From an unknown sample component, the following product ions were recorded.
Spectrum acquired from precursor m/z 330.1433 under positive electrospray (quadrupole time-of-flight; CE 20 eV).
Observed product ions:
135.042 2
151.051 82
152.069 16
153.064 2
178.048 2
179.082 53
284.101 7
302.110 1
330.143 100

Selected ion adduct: [M+H]+. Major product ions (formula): 284.101 C13H13F3N3O+, 179.082 C9H11N2O2+, 152.069 C6H9F3N+, 151.051 C7H7N2O2+. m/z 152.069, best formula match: C6H9F3N+. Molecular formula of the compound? C15H18F3N3O2. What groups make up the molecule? urea; pyridine; piperidine; pyrrolidine; trifluoromethyl. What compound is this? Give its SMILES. CCOc1ncc(C)cc1NC(=O)N1CC2C(C1)C2C(F)(F)F. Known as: (1R,5S,6R)-N-(2-ethoxy-5-methylpyridin-3-yl)-6-(trifluoromethyl)-3-azabicyclo[3.1.0]hexane-3-carboxamide.
